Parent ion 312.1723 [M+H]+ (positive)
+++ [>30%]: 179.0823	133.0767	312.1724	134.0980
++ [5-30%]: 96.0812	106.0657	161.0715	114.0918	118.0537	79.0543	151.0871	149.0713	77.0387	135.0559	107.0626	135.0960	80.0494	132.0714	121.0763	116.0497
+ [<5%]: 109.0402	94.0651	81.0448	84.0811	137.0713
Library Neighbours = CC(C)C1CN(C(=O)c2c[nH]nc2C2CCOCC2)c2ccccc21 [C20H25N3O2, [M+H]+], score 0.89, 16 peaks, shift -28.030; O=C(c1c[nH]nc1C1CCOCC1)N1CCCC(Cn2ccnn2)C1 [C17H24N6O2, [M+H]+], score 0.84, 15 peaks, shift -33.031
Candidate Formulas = C8H22FN9OS (-0.6 ppm), C15H22FN3O3 (+1.6 ppm), C12H27Cl2N5 (+2.2 ppm), C15H25ClF3N (+7.3 ppm); 25 CHNOPSFCl formulas within 10 ppm
Formula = C15H22FN3O3
Fragments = 134.0980 C6H13FNO+; 106.0657 C7H8N+; 96.0812 C6H10N+
Groups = amide; alcohol; piperidine; pyrazole
Smiles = O=C(c1c[nH]nc1C1CCOCC1)N1CCCC(F)(CO)C1
Instrument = Bruker timsTOF Pro 2
Collision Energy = 20/40/60 eV combined
Ccs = 166.9
